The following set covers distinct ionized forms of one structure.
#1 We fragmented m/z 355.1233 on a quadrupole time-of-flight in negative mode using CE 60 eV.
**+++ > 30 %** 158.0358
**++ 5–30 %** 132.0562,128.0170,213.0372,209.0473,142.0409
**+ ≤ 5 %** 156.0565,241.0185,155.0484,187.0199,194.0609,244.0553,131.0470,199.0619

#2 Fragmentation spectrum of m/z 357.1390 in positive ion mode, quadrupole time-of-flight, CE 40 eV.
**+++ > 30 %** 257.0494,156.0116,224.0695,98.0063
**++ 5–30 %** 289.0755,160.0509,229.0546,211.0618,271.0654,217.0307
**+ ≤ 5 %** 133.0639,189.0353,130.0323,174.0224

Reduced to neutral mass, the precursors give 356.1306 from 355.1233 as [M-H]-; 356.1317 from 357.1390 as [M+H]+.
What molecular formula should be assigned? C18H20N4O2S. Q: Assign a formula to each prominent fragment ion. from the [M+H]+ precursor, 289.0755 C13H13N4O2S+; 257.0494 C12H9N4OS+; 160.0509 C8H6N3O+; 156.0116 C6H6NO2S+; 98.0063 C4H4NS+. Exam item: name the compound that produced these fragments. N-(1-cyclopentyl-1H-1,3-benzodiazol-2-yl)-2-(methoxymethyl)-1,3-thiazole-4-carboxamide. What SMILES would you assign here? C1(n2c(NC(=O)c3csc(COC)n3)nc3ccccc32)CCCC1.
